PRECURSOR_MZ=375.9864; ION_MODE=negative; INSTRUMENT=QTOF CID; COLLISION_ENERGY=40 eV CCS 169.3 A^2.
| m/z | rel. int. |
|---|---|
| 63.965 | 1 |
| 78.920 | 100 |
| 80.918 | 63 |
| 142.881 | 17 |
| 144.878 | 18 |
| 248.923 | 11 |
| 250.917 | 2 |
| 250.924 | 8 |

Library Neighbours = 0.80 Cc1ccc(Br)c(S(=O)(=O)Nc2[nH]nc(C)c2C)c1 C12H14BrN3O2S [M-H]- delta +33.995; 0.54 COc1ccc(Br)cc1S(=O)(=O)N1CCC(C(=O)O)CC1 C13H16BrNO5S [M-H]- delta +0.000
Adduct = [M-H]-
Formula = C13H16BrNO5S
Fragments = 248.923 C7H6BrO3S-; 78.920 Br-
Diagnostic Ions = 78.920 = bromide
Name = 1-(2-bromo-5-methoxybenzenesulfonyl)piperidine-2-carboxylic acid
Smiles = COc1ccc(Br)c(S(=O)(=O)N2CCCCC2C(=O)O)c1
